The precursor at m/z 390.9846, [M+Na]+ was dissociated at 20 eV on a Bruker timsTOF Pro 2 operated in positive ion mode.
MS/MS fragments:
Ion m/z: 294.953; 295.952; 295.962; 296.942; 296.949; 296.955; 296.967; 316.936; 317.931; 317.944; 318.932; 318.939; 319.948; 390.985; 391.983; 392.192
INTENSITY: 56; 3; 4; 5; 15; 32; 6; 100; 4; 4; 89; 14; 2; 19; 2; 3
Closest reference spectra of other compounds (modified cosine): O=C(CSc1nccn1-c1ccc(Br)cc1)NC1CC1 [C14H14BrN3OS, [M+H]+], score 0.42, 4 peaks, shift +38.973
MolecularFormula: C13H13BrN4O2S
Please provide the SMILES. c1cc(-n2ccnc2SCC(=O)NC(=O)NC)ccc1Br
Name: 1-(2-{[1-(4-bromophenyl)-1H-imidazol-2-yl]sulfanyl}acetyl)-3-methylurea
